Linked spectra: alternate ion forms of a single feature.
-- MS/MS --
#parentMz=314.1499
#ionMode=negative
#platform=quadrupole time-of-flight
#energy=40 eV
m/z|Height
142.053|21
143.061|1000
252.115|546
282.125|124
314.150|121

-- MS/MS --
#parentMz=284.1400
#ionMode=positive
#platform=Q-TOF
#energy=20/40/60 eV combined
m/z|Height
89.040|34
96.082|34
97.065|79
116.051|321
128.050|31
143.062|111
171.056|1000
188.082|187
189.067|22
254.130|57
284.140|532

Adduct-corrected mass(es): 315.1572 from 314.1499 as [M-H]-, 315.1589 from 284.1400 as [M+H-CH3OH]+.
Suggest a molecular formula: C17H21N3O3
Write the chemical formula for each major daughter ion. from the [M-H]- precursor, 282.125 C16H16N3O2-, 252.115 C15H14N3O-, 143.061 C9H7N2-
Which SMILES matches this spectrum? COC1(CNC(=O)c2c[nH]c(-c3ccccc3)n2)CCOCC1
Common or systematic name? N-[(4-methoxyoxan-4-yl)methyl]-2-phenyl-1H-imidazole-4-carboxamide
